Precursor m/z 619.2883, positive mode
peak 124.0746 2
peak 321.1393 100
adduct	[2M+Na]+
neutral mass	298.1493
formula	C15H20F2N2O2
smiles	CC(CNC(=O)N1CCCC1CO)c1ccc(F)cc1F
instrument	Bruker timsTOF Pro 2
collision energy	40 eV
ccs	235.9
